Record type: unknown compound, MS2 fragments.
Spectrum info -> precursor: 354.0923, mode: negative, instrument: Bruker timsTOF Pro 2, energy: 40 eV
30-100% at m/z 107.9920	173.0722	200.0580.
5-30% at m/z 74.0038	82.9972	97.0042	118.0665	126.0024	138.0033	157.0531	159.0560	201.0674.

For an [M-H]- ion, the uncharged species has mass 354.0923 + 1.0073 = 355.0996 Da.
Elemental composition C18H17N3O3S (+1.4 ppm, RDBE 12), picked from 93 formulas within 10 ppm.
Peak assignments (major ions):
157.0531 C10H7NO-, loss of C8H9N2O2S
118.0665 C8H8N-, loss of C10H8N2O3S
97.0042 C3HN2O2-, loss of C15H15NOS
82.9972 C4H3S-, loss of C14H13N3O3
Which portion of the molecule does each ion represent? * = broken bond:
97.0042 *Cn1nc(*)oc1=O
82.9972 *c1cccs1
Solution: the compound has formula C18H17N3O3S and SMILES O=C(Cn1nc(-c2cccs2)oc1=O)NC1(c2ccccc2)CCC1.
